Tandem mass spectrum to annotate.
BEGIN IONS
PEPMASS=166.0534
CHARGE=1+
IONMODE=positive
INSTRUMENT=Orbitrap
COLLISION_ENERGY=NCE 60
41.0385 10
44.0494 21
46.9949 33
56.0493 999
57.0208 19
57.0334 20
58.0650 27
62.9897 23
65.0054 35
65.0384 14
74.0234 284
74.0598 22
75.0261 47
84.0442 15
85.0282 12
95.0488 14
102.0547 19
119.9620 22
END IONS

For [M+H]+ the neutral molecule weighs 166.0534 - 1.0073 = 165.0461.
Tolerance 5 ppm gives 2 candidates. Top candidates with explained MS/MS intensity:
C5H11NO3S +1.0 ppm, 97%
C5H9ClFN3 -4.7 ppm, 65%
m/z 74.0234 fits C2H4NO2+ from C5H11NO3S but has no sub-formula in C5H9ClFN3.
Highest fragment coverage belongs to C5H11NO3S, which deviates by +1.0 ppm and has RDBE 1.
Major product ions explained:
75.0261 C3H7S+, loss of C2H5NO3
74.0234 C2H4NO2+, loss of C3H8OS
65.0054 CH5OS+, loss of C4H7NO2
56.0493 C3H6N+, loss of C2H6O3S
46.9949 CH3S+, loss of C4H9NO3
Substructure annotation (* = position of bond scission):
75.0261 *CC[S+](*)C
74.0234 *C(N)C(=O)O
56.0493 *CCC(*)N
Solution: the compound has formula C5H11NO3S and SMILES C[S+]([O-])CCC(N)C(=O)O.
NP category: Amino acids and Peptides / Small peptides
Which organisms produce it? Bombyx mori
